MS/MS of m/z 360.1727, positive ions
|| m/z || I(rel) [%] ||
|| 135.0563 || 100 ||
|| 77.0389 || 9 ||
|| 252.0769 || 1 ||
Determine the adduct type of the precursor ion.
[M+H]+
Possible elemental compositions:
C19H22FN3O3 (+2.5 ppm), C14H28F2NO5P (-5.3 ppm), C16H23F6NO (-8.2 ppm); 65 CHNOPSFCl formulas within 10 ppm
What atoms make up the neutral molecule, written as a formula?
C19H22FN3O3
Interpreted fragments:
77.0389 C6H5+
Which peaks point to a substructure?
77.0389 = phenyl
Which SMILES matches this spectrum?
COC(=O)c1ccc(F)c(NC(=O)c2cc(C3CC3)n(C(C)(C)C)n2)c1
MS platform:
Bruker timsTOF Pro 2
Collision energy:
40 eV
Collision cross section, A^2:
193.1
